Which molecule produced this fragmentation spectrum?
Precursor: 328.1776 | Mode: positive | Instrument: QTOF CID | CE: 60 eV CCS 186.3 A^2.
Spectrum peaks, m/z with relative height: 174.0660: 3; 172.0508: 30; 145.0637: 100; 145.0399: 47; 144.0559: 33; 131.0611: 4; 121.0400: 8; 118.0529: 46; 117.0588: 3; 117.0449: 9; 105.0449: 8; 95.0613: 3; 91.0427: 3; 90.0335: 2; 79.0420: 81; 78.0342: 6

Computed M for [M+H]+: 328.1776 - 1.0073 = 327.1703
31 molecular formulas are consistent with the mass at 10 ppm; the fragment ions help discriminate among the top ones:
C17H21N5O2 +2.4 ppm, 99%
C12H22ClN9 +5.1 ppm, 90%
C12H19F2N9 -8.6 ppm, 77%
C22H21N3 -9.9 ppm, 77%
C15H20F3N5 +9.9 ppm, 85%
The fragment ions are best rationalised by C17H21N5O2 (delta +2.4 ppm, RDBE 10).
The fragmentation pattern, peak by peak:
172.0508 C9H6N3O+, loss of C8H16N2O
144.0559 C8H6N3+, loss of C9H16N2O2
121.0400 C6H5N2O+, loss of C11H17N3O
79.0420 C5H5N+, loss of C12H17N4O2
78.0342 C5H4N+, loss of C12H18N4O2
Give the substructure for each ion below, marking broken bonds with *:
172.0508 *C(=O)c1cnn(-c2ccncc2)c1
144.0559 *c1cnn(-c2ccncc2)c1
79.0420 *c1ccncc1
78.0342 *c1ccncc1
Hence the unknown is CC(C)CC1C(=O)NCCN1C(=O)c1cnn(-c2ccncc2)c1, corresponding to C17H21N5O2.
